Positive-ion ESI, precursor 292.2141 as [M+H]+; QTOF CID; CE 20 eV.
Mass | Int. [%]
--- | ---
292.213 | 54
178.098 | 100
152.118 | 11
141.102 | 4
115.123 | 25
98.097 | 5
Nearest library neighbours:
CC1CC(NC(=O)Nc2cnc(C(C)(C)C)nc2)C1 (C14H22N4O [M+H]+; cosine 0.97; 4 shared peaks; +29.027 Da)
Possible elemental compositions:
C15H25N5O (+3.1 ppm), C14H30ClN3O (-3.1 ppm), C14H29NO5 (+7.7 ppm); 7 CHNOPSFCl formulas within 10 ppm
Neutral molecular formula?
C15H25N5O
The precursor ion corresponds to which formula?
C15H26N5O+
Give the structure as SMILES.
CN1CCCC1CNC(=O)NCC1CCn2ccnc2C1
